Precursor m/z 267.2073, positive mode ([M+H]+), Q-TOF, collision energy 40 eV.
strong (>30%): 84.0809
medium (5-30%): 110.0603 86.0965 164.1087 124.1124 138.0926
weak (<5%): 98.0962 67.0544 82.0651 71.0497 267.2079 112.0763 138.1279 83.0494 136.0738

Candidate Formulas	C8H26N8S (-0.3 ppm), C15H26N2O2 (+2.2 ppm), C10H27ClN6 (+5.5 ppm); 5 CHNOPSFCl formulas within 10 ppm
Formula	C15H26N2O2
Precursor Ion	C15H27N2O2+
Fragments	164.1087 C10H14NO+, 124.1124 C8H14N+, 110.0603 C6H8NO+, 86.0965 C5H12N+, 84.0809 C5H10N+
Smiles	C1CC(O)(C(=O)N2CCC(N3CCCC3C)CC2)C1
